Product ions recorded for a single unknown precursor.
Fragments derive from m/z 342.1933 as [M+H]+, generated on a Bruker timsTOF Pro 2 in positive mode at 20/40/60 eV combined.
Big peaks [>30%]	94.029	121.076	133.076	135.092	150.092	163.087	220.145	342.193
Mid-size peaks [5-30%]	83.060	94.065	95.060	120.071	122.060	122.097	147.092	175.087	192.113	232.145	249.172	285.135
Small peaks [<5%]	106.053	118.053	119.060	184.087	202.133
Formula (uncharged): C18H23N5O2. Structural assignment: C1CC(=O)N(C2CC2)C(c2nccn2C)C1CNC(=O)c1cc[nH]c1.
